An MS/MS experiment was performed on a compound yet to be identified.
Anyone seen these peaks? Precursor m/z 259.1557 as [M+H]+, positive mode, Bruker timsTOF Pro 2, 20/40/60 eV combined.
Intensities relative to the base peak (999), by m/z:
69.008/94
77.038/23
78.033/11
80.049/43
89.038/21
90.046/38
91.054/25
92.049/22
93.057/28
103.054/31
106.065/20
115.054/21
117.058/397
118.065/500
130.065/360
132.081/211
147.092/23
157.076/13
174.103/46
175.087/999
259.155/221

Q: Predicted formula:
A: C14H18N4O
Q: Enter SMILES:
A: c1(N2CCCC2c2cccnc2)nc(C(C)C)no1
